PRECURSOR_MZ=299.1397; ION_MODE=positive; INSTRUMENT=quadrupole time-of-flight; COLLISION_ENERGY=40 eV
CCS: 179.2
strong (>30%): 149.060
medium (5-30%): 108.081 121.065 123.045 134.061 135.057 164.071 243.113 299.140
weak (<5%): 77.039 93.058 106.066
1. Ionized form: [M+H]+
2. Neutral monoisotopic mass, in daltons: 298.1317
3. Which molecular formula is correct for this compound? C17H18N2O3
4. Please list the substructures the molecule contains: amide, benzene ring, pyridine
5. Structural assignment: CCc1cnccc1C(=O)NCc1ccc2c(c1)OCCO2
